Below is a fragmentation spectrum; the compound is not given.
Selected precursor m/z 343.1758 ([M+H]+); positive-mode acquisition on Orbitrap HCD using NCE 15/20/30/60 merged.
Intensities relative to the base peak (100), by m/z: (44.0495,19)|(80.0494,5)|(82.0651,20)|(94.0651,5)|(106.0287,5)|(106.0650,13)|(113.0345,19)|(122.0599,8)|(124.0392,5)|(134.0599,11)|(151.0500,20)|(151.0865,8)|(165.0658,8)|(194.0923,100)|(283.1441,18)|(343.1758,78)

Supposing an [M+H]+ ion, M works out to 343.1758 - 1.0073 = 342.1685 Da.
26 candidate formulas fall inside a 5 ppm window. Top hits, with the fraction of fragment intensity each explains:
C12H23N8O2P +1.1 ppm, 93%
C18H22N4O3 -1.9 ppm, 100%
C11H19FN10O2 +2.6 ppm, 93%
The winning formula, C18H22N4O3, shows a -1.9 ppm deviation and RDBE 10.
Breaking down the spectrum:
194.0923 C9H12N3O2+, loss of C9H11NO
165.0658 C8H9N2O2+, loss of C10H14N2O
151.0865 C8H11N2O+, loss of C10H12N2O2
151.0500 C7H7N2O2+, loss of C11H16N2O
134.0599 C8H8NO+, loss of C10H15N3O2
113.0345 C4H5N2O2+, loss of C14H18N2O
106.0650 C7H8N+, loss of C11H15N3O3
82.0651 C5H8N+, loss of C13H15N3O3
44.0495 C2H6N+, loss of C16H17N3O3
Substructures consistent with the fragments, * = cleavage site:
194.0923 *CN1CCC(c2cc(=O)[nH]c(=O)[nH]2)C1
165.0658 *CCC(C*)c1cc(=O)[nH]c(=O)[nH]1
113.0345 *c1cc(=O)[nH]c(=O)[nH]1
82.0651 *CN1CCC(*)C1
The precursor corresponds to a C18H22N4O3 species with structure C1(c2cc(=O)[nH]c(=O)[nH]2)CCN(CC(=O)Nc2cc(C)cc(C)c2)C1.
